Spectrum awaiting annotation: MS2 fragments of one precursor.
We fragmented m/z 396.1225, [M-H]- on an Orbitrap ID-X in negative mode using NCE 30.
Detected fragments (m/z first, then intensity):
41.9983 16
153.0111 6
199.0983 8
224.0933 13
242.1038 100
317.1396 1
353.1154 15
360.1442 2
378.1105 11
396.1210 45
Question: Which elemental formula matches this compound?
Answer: C20H20ClN5O2
Question: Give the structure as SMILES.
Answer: NC(=O)c1cnc(NCCc2ccc(O)c(Cl)c2)nc1NCc1ccccc1
